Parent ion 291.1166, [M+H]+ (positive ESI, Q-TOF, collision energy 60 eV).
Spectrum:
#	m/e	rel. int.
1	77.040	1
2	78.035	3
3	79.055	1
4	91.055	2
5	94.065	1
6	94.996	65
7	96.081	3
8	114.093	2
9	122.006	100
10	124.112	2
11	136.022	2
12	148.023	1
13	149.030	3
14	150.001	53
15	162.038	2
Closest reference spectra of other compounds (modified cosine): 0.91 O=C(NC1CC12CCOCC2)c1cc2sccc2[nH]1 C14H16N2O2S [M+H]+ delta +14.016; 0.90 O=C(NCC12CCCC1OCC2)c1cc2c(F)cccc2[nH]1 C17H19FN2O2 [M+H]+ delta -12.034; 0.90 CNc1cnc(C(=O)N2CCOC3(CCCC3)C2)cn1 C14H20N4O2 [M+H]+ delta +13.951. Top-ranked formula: C15H18N2O2S. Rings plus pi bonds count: 8. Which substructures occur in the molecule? amide, morpholine, thiophene. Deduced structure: CC1CN(C(=O)c2cc3sccc3[nH]2)CC2(CCC2)O1.
